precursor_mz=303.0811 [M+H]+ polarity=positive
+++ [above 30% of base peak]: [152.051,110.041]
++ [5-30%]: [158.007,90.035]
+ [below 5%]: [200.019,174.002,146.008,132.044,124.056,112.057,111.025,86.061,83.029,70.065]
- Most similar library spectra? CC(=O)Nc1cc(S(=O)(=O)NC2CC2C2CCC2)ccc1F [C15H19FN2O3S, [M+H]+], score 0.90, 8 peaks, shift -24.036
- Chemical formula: C12H15FN2O4S
- Main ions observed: 158.007 C6H5FNOS+; 152.051 C8H7FNO+; 110.041 C6H5FN+
- Identify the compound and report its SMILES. CC(=O)Nc1cc(S(=O)(=O)NC2CCOC2)ccc1F
- Instrument: Bruker timsTOF Pro 2
- Which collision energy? 40 eV
- CCS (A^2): 160.3
